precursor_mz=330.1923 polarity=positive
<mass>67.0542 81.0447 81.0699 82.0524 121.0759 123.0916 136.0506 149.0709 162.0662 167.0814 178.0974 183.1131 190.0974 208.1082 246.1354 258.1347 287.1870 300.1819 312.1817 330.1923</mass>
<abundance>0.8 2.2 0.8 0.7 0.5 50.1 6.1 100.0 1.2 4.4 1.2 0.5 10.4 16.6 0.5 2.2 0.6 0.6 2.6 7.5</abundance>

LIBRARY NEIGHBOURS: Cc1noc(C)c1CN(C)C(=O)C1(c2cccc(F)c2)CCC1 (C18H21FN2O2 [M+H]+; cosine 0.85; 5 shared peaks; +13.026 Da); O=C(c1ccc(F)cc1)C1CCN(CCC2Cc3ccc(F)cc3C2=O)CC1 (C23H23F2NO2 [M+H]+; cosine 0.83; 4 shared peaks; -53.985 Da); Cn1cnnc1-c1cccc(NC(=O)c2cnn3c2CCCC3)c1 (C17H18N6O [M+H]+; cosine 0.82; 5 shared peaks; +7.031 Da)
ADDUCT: [M+H]+
CANDIDATE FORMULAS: C17H23N5O2 (-0.5 ppm), C17H31NOS2 (+1.0 ppm), C14H27ClF3N3 (+1.4 ppm); 13 CHNOPSFCl formulas within 5 ppm
FORMULA: C17H23N5O2
PRECURSOR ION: C17H24N5O2+
FRAGMENTS: 208.1082 C10H14N3O2+; 190.0974 C10H12N3O+; 149.0709 C8H9N2O+; 136.0506 C6H6N3O+; 123.0916 C7H11N2+
RDBE: 9
SMILES: Cn1nc(C2CCCOC2)cc1NC(=O)c1cnc2n1CCCC2
INSTRUMENT: Orbitrap ID-X
COLLISION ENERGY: NCE 45
